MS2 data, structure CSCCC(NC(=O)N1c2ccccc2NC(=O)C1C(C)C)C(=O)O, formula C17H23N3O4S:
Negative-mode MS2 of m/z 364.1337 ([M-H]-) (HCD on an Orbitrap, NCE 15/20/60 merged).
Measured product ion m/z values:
30-100%:
174.0218 [C6H8NO3S-]
5-30%:
41.9980 [CNO-] 46.9955 [CH3S-] 189.1024 [C11H13N2O-]
0-5%:
117.0448 [C7H5N2-] 126.0189 [C5H4NO3-] 131.0164 [C5H7O2S-] 364.1316 [C17H22N3O4S-]
